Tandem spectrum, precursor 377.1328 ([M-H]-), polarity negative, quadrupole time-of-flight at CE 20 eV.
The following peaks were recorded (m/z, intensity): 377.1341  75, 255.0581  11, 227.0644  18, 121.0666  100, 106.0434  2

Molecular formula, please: C22H22N2O2S
Annotation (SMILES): COc1cccc(CC(=O)NC2CCCc3nc(-c4ccccc4)sc32)c1
Compound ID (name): 2-(3-methoxyphenyl)-N-(2-phenyl-4,5,6,7-tetrahydro-1,3-benzothiazol-7-yl)acetamide
